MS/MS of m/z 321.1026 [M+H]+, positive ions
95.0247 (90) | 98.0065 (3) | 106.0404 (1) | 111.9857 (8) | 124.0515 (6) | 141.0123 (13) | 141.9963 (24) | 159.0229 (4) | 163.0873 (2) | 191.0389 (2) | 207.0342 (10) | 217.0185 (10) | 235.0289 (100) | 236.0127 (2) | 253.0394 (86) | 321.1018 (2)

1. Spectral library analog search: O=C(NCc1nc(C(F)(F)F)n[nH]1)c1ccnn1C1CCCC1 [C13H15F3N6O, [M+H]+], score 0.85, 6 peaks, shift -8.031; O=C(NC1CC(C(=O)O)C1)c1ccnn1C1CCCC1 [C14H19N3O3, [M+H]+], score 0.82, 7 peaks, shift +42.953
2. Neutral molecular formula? C14H16N4O3S
3. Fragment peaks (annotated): 253.0394 C9H9N4O3S+, 235.0289 C9H7N4O2S+, 141.9963 C5H4NO2S+, 141.0123 C5H5N2OS+, 95.0247 C4H3N2O+
4. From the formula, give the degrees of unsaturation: 9
5. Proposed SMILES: O=C(O)c1csc(CNC(=O)c2ccnn2C2CCCC2)n1
6. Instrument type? Bruker timsTOF Pro 2
7. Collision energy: 20/40/60 eV combined
8. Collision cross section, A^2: 170.9
